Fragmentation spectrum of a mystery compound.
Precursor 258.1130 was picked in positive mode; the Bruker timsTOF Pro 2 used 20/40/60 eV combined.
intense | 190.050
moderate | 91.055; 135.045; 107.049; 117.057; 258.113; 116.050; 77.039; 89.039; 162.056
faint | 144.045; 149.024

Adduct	[M+H]+
Neutral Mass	257.1052
Precursor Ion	C15H16NO3+
Fragments	190.050 C10H8NO3+; 162.056 C9H8NO2+; 144.045 C9H6NO+; 117.057 C8H7N+; 116.050 C8H6N+; 107.049 C7H7O+; 89.039 C7H5+; 77.039 C6H5+
Diagnostic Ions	77.039 = phenyl
Formula	C15H15NO3
Smiles	CC1(OC(=O)c2ccc(-c3cnco3)cc2)CCC1
Name	1-methylcyclobutyl 4-(1,3-oxazol-5-yl)benzoate
